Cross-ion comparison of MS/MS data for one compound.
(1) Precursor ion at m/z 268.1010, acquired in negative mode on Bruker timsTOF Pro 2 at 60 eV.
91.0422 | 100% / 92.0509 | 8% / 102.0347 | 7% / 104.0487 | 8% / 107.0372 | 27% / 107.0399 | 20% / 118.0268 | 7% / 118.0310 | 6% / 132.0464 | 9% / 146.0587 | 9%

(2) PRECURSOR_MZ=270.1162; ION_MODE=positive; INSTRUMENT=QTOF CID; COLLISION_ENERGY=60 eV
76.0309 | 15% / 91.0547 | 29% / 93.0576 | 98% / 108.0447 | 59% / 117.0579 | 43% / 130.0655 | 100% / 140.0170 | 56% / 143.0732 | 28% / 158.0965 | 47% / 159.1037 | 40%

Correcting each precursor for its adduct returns 269.1083 from 268.1010 as [M-H]-, 269.1089 from 270.1162 as [M+H]+.
Formula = C13H19NO3S
Fragments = from the [M-H]- precursor, 146.0587 C9H8NO-; 104.0487 C7H6N-; 102.0347 C7H4N-; 92.0509 C6H6N-
Smiles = CCS(=O)(=O)c1ccc(NC2CCCC2O)cc1
